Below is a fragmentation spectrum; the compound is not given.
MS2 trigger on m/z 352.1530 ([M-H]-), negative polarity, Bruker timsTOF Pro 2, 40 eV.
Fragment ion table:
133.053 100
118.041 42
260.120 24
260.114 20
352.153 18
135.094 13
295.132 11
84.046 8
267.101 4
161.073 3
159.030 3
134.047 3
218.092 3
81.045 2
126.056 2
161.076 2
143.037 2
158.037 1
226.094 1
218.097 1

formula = C17H19N7O2
groups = amide, lactam, pyridine, pyrazole
smiles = CN1C(=O)CCC(C(=O)Nc2nnc3ccccn23)C1c1ccnn1C
